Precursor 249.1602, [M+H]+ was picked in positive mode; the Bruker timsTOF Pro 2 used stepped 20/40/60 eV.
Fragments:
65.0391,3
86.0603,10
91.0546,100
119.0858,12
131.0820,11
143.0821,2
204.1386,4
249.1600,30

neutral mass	248.1525
precursor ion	C14H21N2O2+
diagnostic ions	91.0546 = benzyl/tropylium
formula	C14H20N2O2
rdbe	6
smiles	CC(CN1CCOC(C(N)=O)C1)c1ccccc1
